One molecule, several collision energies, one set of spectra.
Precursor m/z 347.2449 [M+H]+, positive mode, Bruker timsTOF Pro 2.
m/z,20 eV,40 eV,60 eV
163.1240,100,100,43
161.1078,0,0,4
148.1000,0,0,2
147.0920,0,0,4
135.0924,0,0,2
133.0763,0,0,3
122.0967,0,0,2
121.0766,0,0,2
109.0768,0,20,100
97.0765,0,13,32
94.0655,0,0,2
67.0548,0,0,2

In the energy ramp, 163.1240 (C10H15N2+) starts as the base peak and 109.0768 (C6H9N2+) ends as it.
Formula	C19H30N4O2
Name	1-[(3-cyclopentyl-1-methyl-1H-pyrazol-4-yl)methyl]-4-(oxolane-2-carbonyl)piperazine
Smiles	Cn1cc(CN2CCN(C(=O)C3CCCO3)CC2)c(C2CCCC2)n1
